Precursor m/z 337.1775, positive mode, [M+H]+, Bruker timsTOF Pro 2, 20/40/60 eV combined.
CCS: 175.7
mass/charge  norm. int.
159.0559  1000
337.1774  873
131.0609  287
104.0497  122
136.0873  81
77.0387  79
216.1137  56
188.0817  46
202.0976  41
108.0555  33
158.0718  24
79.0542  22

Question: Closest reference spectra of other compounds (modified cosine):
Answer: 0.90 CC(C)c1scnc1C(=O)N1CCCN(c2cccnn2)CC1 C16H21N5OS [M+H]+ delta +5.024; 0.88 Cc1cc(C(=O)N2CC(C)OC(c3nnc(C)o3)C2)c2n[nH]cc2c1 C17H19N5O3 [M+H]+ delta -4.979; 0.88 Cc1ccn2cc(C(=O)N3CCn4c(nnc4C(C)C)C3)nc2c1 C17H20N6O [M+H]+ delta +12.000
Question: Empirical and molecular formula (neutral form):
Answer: C18H20N6O
Question: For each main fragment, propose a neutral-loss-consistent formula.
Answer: 216.1137 C12H14N3O+; 188.0817 C10H10N3O+; 159.0559 C9H7N2O+; 136.0873 C7H10N3+; 131.0609 C8H7N2+
Question: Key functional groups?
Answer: amide, pyridine, imidazole
Question: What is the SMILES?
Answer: Cc1ccn2cc(C(=O)N3CCCN(c4cccnn4)CC3)nc2c1
